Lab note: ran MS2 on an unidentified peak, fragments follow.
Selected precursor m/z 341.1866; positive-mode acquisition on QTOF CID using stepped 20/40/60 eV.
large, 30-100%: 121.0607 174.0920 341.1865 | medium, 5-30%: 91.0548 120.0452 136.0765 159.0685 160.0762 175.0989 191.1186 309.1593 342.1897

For [M+H]+ the neutral molecule weighs 341.1866 - 1.0073 = 340.1793.
Within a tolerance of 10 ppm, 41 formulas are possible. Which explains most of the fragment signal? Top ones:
C17H25FN2O4 -1.5 ppm, 89%
C20H24N2O3 +1.9 ppm, 89%
C14H25N6O2P +4.9 ppm, 89%
C13H21FN8O2 +6.4 ppm, 89%
Tied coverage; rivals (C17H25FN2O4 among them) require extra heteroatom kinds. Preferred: C20H24N2O3, +1.9 ppm, RDBE 10.
Assigned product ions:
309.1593 C19H21N2O2+, loss of methanol (CH4O)
191.1186 C11H15N2O+, loss of C9H10O2
175.0989 C11H13NO+, loss of C9H12NO2
174.0920 C11H12NO+, loss of C9H13NO2
160.0762 C10H10NO+, loss of C10H15NO2
159.0685 C10H9NO+, loss of C10H16NO2
136.0765 C8H10NO+, loss of C12H15NO2
120.0452 C7H6NO+, loss of C13H19NO2
91.0548 C7H7+, loss of C13H18N2O3; benzyl/tropylium
Parts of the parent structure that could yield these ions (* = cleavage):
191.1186 *NC1CCN(c2ccccc2OC)C1
175.0989 *C1CCN(c2ccccc2OC)C1
174.0920 *C1CCN(c2ccccc2OC)C1
160.0762 *Oc1ccccc1N1CCC(*)C1
Answer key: 2-methoxy-N-[1-(2-methoxyphenyl)pyrrolidin-3-yl]-2-phenylacetamide (C20H24N2O3); SMILES COc1ccccc1N1CCC(NC(=O)C(OC)c2ccccc2)C1
